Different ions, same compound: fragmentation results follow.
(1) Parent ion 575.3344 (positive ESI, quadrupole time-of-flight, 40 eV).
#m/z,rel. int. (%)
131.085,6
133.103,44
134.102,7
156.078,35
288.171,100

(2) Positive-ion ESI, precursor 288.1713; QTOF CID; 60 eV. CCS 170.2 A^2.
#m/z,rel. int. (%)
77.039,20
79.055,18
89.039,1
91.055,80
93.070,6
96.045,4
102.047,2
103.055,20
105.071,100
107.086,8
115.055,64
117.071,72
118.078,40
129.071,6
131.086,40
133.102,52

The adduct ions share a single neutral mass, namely 287.1636 from 575.3344 as [2M+H]+, 287.1640 from 288.1713 as [M+H]+.
Elemental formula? C16H21N3O2. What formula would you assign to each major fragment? from the [M+H]+ precursor, 133.102 C10H13+; 117.071 C9H9+; 115.055 C9H7+; 105.071 C8H9+; 91.055 C7H7+. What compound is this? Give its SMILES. Cc1cc(C)cc(C(C)NC(=O)NCc2cc(C)no2)c1.
